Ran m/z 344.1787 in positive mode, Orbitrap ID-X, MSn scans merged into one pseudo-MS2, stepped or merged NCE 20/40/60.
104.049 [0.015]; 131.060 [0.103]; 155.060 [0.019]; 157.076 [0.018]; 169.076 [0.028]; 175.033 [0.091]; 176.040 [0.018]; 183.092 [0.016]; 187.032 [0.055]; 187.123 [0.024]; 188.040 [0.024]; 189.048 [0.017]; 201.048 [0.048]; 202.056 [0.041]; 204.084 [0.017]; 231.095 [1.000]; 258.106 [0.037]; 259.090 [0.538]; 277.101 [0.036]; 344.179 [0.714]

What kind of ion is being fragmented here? [M+H]+. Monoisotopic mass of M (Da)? 343.1718. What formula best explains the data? C19H25N3OS. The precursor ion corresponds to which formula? C19H26N3OS+. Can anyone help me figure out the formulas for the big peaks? 259.090 C14H15N2OS+; 231.095 C13H15N2S+; 175.033 C9H7N2S+. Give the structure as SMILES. CCC1CCc2nc3sc(C(=O)NC4CCCC4)c(N)c3cc2C1.
